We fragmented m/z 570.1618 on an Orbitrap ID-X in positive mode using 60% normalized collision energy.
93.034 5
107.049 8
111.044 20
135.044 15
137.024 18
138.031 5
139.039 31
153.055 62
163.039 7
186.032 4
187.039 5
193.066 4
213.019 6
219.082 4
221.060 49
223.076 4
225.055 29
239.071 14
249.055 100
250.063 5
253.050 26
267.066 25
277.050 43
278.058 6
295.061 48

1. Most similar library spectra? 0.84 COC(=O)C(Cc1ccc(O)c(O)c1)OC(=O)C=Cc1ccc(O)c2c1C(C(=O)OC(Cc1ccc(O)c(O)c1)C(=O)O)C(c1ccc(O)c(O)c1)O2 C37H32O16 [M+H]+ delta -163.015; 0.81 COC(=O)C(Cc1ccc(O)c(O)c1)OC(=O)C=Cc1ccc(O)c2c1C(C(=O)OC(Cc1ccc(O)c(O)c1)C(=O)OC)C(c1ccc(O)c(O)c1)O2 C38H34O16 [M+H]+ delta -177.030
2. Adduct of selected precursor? [M+NH4]+
3. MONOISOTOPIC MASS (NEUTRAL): 552.1268
4. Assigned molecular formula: C28H24O12
5. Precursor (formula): C28H28NO12+
6. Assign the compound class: Phenylpropanoids and polyketides / 2-arylbenzofuran flavonoids
7. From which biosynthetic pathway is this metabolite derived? Shikimates and Phenylpropanoids; Lignans
8. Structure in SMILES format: COC(=O)C1c2c(C=CC(=O)OC(Cc3ccc(O)c(O)c3)C(=O)O)ccc(O)c2OC1c1ccc(O)c(O)c1
9. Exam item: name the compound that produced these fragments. Monomethyl lithospermate
10. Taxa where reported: Salvia miltiorrhiza, Lithospermum erythrorhizon
